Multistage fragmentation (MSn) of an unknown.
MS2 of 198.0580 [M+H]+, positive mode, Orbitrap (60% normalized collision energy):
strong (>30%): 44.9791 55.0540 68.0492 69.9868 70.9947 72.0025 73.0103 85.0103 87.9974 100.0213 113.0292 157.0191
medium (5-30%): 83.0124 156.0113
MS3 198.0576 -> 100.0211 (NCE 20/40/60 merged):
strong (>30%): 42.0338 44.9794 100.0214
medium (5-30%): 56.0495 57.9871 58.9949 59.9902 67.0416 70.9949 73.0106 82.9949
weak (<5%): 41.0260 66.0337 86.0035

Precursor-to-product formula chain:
C9H12NO2S+ -(C5H6O2)-> C4H6NS+
Question: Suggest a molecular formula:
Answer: C9H11NO2S
Question: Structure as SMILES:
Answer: C(c1nc(C)c(C(=O)O)s1)C1CC1
Question: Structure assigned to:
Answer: 2-(cyclopropylmethyl)-4-methyl-1,3-thiazole-5-carboxylic acid
